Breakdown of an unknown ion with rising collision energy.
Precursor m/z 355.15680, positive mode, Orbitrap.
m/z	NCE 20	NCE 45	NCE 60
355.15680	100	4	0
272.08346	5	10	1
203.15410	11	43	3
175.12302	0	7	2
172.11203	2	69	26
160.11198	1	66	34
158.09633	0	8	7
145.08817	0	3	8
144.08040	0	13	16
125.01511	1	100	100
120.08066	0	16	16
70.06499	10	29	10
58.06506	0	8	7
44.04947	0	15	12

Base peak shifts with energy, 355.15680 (C21H24ClN2O+) first, then 125.01511 (C7H6Cl+) at the top of the ramp.
adduct: [M+H]+
formula: C21H23ClN2O
smiles: Cc1ccc2c(c1)C1CN(C)CCC1N2C(=O)Cc1ccc(Cl)cc1
